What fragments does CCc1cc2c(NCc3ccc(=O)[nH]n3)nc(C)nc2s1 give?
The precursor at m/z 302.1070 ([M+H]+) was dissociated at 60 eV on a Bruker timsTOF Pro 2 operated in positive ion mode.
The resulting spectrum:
mz,intensity
80.0262,8
81.0342,23
109.0114,7
109.0401,24
111.0142,18
120.9985,35
125.0170,8
137.0172,100
147.0012,7
150.0249,29
150.0378,18
151.0325,6
153.0485,10
162.0251,37
164.0411,12
165.0457,6
177.0485,85
178.0473,22
179.0522,68
194.0754,12
